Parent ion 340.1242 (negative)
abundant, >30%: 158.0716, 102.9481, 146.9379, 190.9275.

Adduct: [M-H]-
Formula: C17H19N5OS
Smiles: Cc1cc(-c2cccnc2)nn1CCNC(=O)NCc1cccs1
Instrument: Orbitrap ID-X
Collision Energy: NCE 20/45/60 merged
